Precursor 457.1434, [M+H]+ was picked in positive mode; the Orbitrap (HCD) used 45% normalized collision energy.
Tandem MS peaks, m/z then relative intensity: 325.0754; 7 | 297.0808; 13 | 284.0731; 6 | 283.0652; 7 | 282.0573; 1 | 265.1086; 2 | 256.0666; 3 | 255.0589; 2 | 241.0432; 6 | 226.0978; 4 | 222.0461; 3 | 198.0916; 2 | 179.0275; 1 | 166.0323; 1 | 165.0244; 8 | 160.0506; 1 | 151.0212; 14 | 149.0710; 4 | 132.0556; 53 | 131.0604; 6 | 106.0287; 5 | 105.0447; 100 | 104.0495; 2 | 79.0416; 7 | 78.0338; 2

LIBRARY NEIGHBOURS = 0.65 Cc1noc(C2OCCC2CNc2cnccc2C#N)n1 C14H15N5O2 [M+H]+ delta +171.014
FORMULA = C24H20N6O2S
SMILES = COc1ccc(-n2c(SCc3nc(-c4ccc(C)cc4)no3)nnc2-c2ccncc2)cc1
NAME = JW74
